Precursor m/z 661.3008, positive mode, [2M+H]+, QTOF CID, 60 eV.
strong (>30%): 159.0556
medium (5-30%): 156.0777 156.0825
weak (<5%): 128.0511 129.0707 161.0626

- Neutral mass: 330.1481
- Formula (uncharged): C20H18N4O
- Which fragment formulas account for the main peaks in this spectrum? 159.0556 C9H7N2O+; 156.0825 C11H10N+; 129.0707 C10H9+
- Predicted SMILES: Cn1nc(C(=O)NC2(c3ccc(C#N)cc3)CCC2)c2ccccc21
- Common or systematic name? N-[1-(4-cyanophenyl)cyclobutyl]-1-methyl-1H-indazole-3-carboxamide
